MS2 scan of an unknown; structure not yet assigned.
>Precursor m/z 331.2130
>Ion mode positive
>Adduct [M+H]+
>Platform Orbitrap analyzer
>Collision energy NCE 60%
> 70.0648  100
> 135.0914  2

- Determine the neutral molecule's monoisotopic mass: 330.2056
- Composition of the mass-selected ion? C18H27N4O2+
- Assign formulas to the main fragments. 70.0648 C4H8N+
- Peak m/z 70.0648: C4H8N+
- Seeing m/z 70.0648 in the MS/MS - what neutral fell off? C14H19N3O2
- List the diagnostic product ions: 70.0648 = pyrrolinium (proline/pyrrolidine immonium)
- Which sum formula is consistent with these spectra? C18H26N4O2
- Number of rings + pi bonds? 8
- What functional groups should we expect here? urea, pyrrolidine, pyrazole
- Deduced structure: Cn1cc(C2CCCN2C(=O)NC2C3CCOC3C23CCC3)cn1
